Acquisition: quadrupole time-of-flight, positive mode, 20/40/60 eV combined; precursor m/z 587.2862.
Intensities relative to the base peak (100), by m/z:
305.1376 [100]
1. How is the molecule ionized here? [2M+Na]+
2. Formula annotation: C16H18N4O
